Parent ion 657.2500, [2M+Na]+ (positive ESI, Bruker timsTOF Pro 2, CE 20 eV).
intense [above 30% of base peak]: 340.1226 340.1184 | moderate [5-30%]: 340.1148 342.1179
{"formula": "C15H19N5OS"}
